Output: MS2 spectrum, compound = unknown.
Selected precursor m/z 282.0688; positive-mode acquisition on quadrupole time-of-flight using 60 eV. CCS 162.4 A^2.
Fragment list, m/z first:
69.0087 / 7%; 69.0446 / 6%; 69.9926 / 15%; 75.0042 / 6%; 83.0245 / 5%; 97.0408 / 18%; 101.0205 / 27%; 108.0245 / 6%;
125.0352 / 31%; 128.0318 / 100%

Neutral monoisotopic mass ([M+H]+): 282.0688 - 1.0073 = 281.0615 Da
Formula: C12H9F2N3O3, +1.2 ppm, RDBE 9 (one of 40 candidates at 10 ppm).
Explaining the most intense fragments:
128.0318 C6H4F2N+, loss of C6H6N2O3
108.0245 C6H3FN+, loss of C6H7FN2O3
83.0245 C3H3N2O+, loss of C9H7F2NO2
69.9926 C2NO2+, loss of C10H10F2N2O
69.0446 C3H5N2+, loss of C9H5F2NO3
69.0087 C2HN2O+, loss of C10H9F2NO2
Structural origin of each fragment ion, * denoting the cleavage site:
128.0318 *Nc1ccc(F)c(F)c1
83.0245 *Nc1cc(*)on1
The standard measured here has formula C12H9F2N3O3 and structure N(C(=O)C(=O)Nc1cc(C)on1)c1ccc(F)c(F)c1.
Similar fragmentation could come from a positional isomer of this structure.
